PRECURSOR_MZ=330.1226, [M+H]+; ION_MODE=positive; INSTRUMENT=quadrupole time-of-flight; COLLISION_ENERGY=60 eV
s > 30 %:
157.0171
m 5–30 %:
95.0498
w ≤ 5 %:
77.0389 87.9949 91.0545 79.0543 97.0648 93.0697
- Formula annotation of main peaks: 157.0171 C6H6ClN2O+; 95.0498 C6H7O+; 91.0545 C7H7+; 77.0389 C6H5+
- Assigned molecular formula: C14H20ClN3O4
- Double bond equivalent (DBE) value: 6
- Annotated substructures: carboxylic acid; amide; pyrazole; aryl chloride
- Translate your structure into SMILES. Cc1c(Cl)c(C(=O)NCC(C(=O)O)C2CCOCC2)nn1C
